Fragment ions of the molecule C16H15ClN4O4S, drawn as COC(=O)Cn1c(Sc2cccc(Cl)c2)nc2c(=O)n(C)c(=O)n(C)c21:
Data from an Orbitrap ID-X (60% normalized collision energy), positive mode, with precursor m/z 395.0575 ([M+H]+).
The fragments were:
s [>30%]: m/z 125.0152 299.0599
m [5-30%]: m/z 72.0442 100.0392 113.0709 154.9716 223.0287 300.0678
